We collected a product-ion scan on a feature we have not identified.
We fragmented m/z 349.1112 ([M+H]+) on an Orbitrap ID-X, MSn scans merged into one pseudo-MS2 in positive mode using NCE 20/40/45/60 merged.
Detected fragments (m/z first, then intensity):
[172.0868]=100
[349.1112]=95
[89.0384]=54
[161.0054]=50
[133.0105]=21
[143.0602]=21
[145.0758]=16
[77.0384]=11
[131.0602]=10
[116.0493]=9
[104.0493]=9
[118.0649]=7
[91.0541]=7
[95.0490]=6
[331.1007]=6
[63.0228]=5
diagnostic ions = 77.0384 = phenyl
formula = C19H16N4OS
groups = amide; benzene ring; pyridine; thiophene; pyrazole
smiles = Cn1cc(-c2ccc(CNC(=O)c3cc4ccccc4s3)cn2)cn1
